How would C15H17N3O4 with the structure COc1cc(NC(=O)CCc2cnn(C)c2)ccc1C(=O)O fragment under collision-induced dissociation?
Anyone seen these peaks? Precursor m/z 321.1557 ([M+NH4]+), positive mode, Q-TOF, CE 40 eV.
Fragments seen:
mz,intensity,formula
95.024,3,
96.045,3,
138.067,100,C6H8N3O+
156.064,13,
164.082,24,
166.098,9,
182.079,2,C9H12NO3+
